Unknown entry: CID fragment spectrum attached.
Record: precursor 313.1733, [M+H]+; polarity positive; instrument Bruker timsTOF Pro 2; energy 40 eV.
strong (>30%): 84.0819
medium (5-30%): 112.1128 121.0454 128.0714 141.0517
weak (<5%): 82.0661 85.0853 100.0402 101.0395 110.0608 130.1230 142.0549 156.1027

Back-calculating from [M+H]+, 313.1733 - 1.0073 yields a neutral mass of 312.1660 Da.
10 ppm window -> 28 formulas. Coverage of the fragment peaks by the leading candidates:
C16H22F2N2O2 +3.5 ppm, 97%
C12H29N2O3PS +7.6 ppm, 91%
C15H24N2O5 -8.0 ppm, 91%
In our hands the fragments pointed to C16H22F2N2O2: +3.5 ppm, RDBE 6.
MS2 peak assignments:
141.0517 C8H7F2+, loss of C8H16N2O2
130.1230 C7H16NO+, loss of C9H7F2NO
128.0714 C6H10NO2+, loss of C10H13F2N
112.1128 C7H14N+, loss of C9H9F2NO2
84.0819 C5H10N+, loss of C11H13F2NO2; tetrahydropyridinium (piperidine type)
Structural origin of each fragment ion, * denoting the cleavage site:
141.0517 *CCc1ccc(F)cc1F
130.1230 *N1CCC(OCC)CC1
128.0714 *OC1CCN(C(*)=O)CC1
84.0819 *C1CCN(*)CC1
These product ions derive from CCOC1CCN(C(=O)NCCc2ccc(F)cc2F)CC1, molecular formula C16H22F2N2O2.
